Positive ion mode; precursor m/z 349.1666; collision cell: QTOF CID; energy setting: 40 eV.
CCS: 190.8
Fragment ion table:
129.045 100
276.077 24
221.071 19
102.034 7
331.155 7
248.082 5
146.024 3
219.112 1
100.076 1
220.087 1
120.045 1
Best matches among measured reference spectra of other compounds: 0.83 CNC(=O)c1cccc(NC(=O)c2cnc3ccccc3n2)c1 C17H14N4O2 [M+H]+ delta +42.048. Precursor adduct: [M+H]+. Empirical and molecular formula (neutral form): C20H20N4O2. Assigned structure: CCN(CC)C(=O)c1cccc(NC(=O)c2cnc3ccccc3n2)c1.
